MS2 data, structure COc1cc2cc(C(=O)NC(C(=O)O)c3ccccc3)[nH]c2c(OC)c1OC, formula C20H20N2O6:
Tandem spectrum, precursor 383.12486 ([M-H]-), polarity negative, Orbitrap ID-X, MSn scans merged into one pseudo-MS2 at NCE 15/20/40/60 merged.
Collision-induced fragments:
+++ 30-100%	266.06846, 324.10949 [C18H16N2O4-], 339.13306 [C19H19N2O4-]
++ 5-30%	105.02161, 133.01627, 161.01092, 176.03448 [C9H6NO3-], 238.07345, 294.06342, 309.08616 [C17H13N2O4-]
+ 0-5%	119.02462
